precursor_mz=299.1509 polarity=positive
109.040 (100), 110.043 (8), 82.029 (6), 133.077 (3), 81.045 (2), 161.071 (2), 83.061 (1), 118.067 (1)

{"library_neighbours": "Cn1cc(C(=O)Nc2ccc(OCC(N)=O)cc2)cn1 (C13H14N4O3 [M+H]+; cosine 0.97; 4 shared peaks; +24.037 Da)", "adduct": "[M+H]+", "candidate_formulas": "C16H18N4O2 (+2.2 ppm), C14H23N2O3P (-3.4 ppm), C8H22N6O4S (+4.4 ppm), C10H20F2N4O4 (-5.5 ppm); 28 CHNOPSFCl formulas within 10 ppm", "formula": "C16H18N4O2", "precursor_ion": "C16H19N4O2+", "fragments": "109.040 C5H5N2O+, 82.029 C4H4NO+", "smiles": "CCN1C(=O)CCc2cc(NC(=O)c3cnn(C)c3)ccc21", "instrument": "Bruker timsTOF Pro 2", "collision_energy": "60 eV", "ccs": "178.1"}
